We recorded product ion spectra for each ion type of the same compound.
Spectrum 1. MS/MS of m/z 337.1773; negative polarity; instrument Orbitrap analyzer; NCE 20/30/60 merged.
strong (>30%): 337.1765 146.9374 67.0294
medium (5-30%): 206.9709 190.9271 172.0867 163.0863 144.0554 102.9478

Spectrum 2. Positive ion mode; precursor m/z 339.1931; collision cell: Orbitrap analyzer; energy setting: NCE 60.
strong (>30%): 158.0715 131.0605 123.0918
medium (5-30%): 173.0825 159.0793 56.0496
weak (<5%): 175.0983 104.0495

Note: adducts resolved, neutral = 338.1846 from 337.1773 as [M-H]-, 338.1858 from 339.1931 as [M+H]+.
1. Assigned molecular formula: C18H22N6O
2. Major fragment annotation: from the [M-H]- precursor, 144.0554 C8H6N3-, 67.0294 C3H3N2-
3. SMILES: Cc1nn(C)c(C)c1CCC(=O)NCc1ccc(-n2ccnc2)nc1
